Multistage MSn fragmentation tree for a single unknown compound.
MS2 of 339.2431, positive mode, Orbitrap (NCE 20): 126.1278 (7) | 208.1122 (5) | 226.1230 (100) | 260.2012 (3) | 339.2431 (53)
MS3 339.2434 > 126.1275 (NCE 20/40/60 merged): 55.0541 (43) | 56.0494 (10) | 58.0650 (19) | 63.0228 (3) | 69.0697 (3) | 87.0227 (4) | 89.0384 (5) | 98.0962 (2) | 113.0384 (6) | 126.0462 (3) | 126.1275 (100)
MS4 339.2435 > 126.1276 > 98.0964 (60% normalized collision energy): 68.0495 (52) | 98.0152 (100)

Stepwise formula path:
C22H31N2O+ -(C14H15NO)-> C8H16N+ -(C2H4)-> C6H12N+
- Precursor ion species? [M+H]+
- Neutral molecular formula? C22H30N2O
- Can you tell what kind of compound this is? Phenylbutylamines
- Name: Pirmenol
- Best-matching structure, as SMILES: CC1CCCC(C)N1CCCC(O)(c1ccccc1)c1ccccn1
